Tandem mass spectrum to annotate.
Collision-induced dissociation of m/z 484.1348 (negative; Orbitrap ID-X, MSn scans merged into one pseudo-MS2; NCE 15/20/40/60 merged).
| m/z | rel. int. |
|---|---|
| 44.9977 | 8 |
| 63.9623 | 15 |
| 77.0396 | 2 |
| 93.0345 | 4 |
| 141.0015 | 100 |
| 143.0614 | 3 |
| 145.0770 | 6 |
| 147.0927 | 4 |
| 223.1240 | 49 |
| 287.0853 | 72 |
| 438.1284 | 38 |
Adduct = [M+HCOO]-
Neutral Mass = 439.1366
Precursor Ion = C24H23FN3O5S-
Fragments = 438.1284 C23H21FN3O3S-, 287.0853 C15H15N2O2S-, 223.1240 C15H15N2-, 147.0927 C9H11N2-, 145.0770 C9H9N2-, 141.0015 C6H5O2S-, 63.9623 O2S-
Neutral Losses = CH2O2 (formic acid from the adduct) to 438.1284
Formula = C23H22FN3O3S
Rdbe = 14
Groups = aniline nitrogen, sulfonamide, urea, benzene ring, aryl fluoride
Smiles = O=C(NCc1ccc(F)cc1)Nc1ccc2c(c1)N(S(=O)(=O)c1ccccc1)CCC2
